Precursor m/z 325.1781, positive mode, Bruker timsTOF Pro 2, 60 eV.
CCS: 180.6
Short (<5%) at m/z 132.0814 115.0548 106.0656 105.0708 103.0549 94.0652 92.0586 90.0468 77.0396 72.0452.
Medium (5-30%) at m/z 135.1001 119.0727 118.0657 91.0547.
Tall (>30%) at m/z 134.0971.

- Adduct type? [M+H]+
- State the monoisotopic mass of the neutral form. 324.1699
- Possible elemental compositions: C17H20N6O (+3.0 ppm), C13H25FN2O6 (+3.6 ppm), C17H28N2S2 (+4.4 ppm), C16H24N2O5 (+7.1 ppm), C15H30Cl2N2O (-8.3 ppm); 34 CHNOPSFCl formulas within 10 ppm
- Neutral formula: C17H20N6O
- Determine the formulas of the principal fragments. 134.0971 C9H12N+; 118.0657 C8H8N+; 91.0547 C7H7+
- To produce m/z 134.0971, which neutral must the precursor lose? C8H9N5O
- Structure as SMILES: Cc1cnn(Cc2cn(C(C(=O)N(C)C)c3ccccc3)nn2)c1
